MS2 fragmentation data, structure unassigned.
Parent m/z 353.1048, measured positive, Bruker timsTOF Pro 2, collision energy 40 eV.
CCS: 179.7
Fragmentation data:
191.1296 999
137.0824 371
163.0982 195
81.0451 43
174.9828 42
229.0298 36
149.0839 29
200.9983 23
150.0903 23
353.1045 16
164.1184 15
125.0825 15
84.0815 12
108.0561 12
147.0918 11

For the [M+H]+ case the neutral comes to 353.1048 - 1.0073 = 352.0975 Da.
Even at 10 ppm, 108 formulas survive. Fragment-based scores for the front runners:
C19H17N2O3P -0.4 ppm, 100%
C15H18Cl2N6 +1.5 ppm, 100%
C16H15F3N4S +1.6 ppm, 100%
C15H14F2N4O4 -2.2 ppm, 100%
Equal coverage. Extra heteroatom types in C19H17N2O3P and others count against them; C15H18Cl2N6 stands (+1.5 ppm, RDBE 9).
Key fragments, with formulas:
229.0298 C10H11Cl2N2+, loss of C5H8N4
191.1296 C10H15N4+, loss of C5H4Cl2N2
174.9828 C6H5Cl2N2+, loss of C9H14N4
163.0982 C8H11N4+, loss of C7H8Cl2N2
137.0824 C6H9N4+, loss of C9H10Cl2N2
81.0451 C4H5N2+, loss of C11H14Cl2N4
Structural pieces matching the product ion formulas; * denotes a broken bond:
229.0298 *CCCC(*)CNc1ncc(Cl)cc1Cl
191.1296 *CC1CCCN1c1cc(NC)ncn1
174.9828 *CNc1ncc(Cl)cc1Cl
137.0824 *CN(*)c1cc(NC)ncn1
Spectrum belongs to 6-(2-{[(3,5-dichloropyridin-2-yl)amino]methyl}pyrrolidin-1-yl)-N-methylpyrimidin-4-amine (C15H18Cl2N6); structure given as CNc1cc(N2CCCC2CNc2ncc(Cl)cc2Cl)ncn1.
